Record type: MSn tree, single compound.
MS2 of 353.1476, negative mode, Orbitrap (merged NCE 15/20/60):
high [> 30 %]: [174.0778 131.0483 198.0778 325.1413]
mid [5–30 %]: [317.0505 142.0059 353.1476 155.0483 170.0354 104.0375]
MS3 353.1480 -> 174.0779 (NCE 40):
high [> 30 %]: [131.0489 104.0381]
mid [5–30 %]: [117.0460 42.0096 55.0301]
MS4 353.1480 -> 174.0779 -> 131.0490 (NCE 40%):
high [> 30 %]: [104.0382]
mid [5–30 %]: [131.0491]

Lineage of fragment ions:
C16H17N8O2- -(C8H9N3O2)-> C8H8N5- -(CH3N2)-> C7H5N3-
1. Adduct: [M-H]-
2. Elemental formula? C16H18N8O2
3. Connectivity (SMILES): Cn1nnnc1-c1cccc(NC(=O)c2cn(CC3(C)COC3)nn2)c1
